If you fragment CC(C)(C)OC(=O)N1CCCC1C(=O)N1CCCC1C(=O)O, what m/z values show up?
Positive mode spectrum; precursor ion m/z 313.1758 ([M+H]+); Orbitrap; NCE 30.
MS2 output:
m/z 70.0647; int 100.0; assignment C4H8N+ / m/z 116.0702; int 32.0; assignment C5H10NO2+ / m/z 213.1235; int 82.8; assignment C10H17N2O3+
